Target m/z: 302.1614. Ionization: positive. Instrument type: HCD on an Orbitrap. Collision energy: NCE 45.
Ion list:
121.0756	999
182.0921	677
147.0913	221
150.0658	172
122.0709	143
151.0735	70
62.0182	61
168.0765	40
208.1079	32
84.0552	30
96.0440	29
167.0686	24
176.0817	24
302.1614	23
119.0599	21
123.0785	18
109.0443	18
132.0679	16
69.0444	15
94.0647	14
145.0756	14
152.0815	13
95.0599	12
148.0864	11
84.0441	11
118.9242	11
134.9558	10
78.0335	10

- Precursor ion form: [M+H]+
- Neutral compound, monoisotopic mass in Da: 301.1539
- Fragmentation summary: 182.0921 C8H12N3O2+, 147.0913 C9H11N2+, 121.0756 C7H9N2+
- Interpret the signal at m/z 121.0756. C7H9N2+
- What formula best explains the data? C15H19N5O2
- Annotation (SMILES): COCc1cc(=O)nc(N2CCN(c3ccccn3)CC2)[nH]1
